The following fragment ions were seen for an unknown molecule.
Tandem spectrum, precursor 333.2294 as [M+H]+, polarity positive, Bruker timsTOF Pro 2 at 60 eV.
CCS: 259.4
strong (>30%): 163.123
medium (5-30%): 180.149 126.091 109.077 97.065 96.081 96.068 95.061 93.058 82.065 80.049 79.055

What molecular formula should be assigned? C18H28N4O2. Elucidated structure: Cn1ccnc1CC1CCN(C(=O)C23CCOCC2CNC3)CC1.
